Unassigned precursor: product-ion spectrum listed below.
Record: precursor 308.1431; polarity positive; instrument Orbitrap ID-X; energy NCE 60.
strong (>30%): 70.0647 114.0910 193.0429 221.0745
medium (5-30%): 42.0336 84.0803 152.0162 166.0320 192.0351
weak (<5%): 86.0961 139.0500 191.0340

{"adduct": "[M+H]+", "fragments": "221.0745 C11H13N2OS+, 193.0429 C9H9N2OS+, 192.0351 C9H8N2OS+, 166.0320 C8H8NOS+, 114.0910 C6H12NO+, 84.0803 C5H10N+, 70.0647 C4H8N+, 42.0336 C2H4N+", "neutral_losses": "C4H9NO (morpholine) to 221.0745", "formula": "C15H21N3O2S", "smiles": "CCOc1ccc2nc(NCCN3CCOCC3)sc2c1"}
